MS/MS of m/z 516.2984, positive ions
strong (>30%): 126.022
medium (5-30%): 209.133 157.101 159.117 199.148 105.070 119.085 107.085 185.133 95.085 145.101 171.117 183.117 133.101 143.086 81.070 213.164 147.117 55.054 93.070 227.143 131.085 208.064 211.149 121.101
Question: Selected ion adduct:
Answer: [M+H]+
Question: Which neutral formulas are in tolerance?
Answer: C25H46ClF3NO2P (+0.9 ppm), C26H45NO7S (-1.1 ppm), C23H47Cl2N3O5 (+3.6 ppm); 72 CHNOPSFCl formulas within 5 ppm
Question: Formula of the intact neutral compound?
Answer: C26H45NO7S
Question: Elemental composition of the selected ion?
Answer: C26H46NO7S+
Question: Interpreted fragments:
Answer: 199.148 C15H19+; 159.117 C12H15+; 157.101 C12H13+; 126.022 C2H8NO3S+; 105.070 C8H9+
Question: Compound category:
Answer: Lipids and lipid-like molecules / Steroids and steroid derivatives
Question: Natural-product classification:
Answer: Terpenoids / Steroids
Question: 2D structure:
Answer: CC(CCC(=O)NCCS(=O)(=O)O)C1CCC2C3C(O)CC4CC(O)CCC4(C)C3CC(O)C12C
Question: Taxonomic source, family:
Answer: Hominidae
Question: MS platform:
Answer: Orbitrap ID-X
Question: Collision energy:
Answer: 60% (normalized)
